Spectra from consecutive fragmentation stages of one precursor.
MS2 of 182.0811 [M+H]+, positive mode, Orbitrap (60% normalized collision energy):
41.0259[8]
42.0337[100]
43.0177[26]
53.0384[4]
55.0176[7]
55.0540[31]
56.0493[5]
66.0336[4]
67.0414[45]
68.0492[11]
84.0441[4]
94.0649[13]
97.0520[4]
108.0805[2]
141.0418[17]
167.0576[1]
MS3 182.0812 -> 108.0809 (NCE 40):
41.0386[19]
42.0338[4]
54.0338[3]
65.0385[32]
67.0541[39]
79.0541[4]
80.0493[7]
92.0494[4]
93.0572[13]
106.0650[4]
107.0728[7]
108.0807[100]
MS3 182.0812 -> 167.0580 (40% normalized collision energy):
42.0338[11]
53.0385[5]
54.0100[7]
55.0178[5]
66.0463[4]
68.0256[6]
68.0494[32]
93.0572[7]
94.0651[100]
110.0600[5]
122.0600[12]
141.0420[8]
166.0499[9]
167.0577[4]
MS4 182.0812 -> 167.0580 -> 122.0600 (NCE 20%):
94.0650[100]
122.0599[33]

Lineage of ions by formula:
C9H12NO3+ -(C2H2O3)-> C7H10N+
C9H12NO3+ -(CH3)-> C8H9NO3+ -(CHO2)-> C7H8NO+
FORMULA: C9H11NO3
SMILES: Cc1nc(CC2CC2)oc1C(=O)O
